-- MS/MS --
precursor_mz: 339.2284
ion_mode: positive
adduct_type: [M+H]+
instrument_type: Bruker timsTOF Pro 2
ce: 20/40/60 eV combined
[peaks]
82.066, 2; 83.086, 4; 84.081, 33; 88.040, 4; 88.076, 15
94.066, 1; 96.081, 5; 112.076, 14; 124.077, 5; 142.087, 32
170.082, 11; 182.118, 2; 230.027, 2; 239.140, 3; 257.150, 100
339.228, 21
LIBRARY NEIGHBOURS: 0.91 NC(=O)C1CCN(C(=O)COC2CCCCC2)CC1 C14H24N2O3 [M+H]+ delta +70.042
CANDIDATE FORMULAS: C18H30N2O4 (+1.7 ppm), C16H27FN6O (-5.7 ppm), C19H31FN2S (+5.7 ppm); 23 CHNOPSFCl formulas within 10 ppm
FORMULA: C18H30N2O4
DIAGNOSTIC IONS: 84.081 = tetrahydropyridinium (piperidine type)
SMILES: C1CN(C(=O)COC2CCCCC2)CCC1C(=O)N1CCOCC1
